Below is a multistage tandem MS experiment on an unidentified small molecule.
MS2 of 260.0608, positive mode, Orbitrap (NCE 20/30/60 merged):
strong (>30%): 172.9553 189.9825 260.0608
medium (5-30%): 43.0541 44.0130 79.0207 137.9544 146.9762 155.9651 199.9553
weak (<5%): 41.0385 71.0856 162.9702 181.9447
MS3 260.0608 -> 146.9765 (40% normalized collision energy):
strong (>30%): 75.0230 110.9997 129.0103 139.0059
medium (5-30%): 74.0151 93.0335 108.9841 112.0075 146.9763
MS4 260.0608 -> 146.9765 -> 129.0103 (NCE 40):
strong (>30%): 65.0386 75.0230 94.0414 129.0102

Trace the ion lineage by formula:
C12H16Cl2NO+ -(C6H11NO)-> C6H5Cl2+
Identify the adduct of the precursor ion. [M+H]+. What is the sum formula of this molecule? C12H15Cl2NO. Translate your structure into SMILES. CCCC(C)NC(=O)c1ccc(Cl)c(Cl)c1.
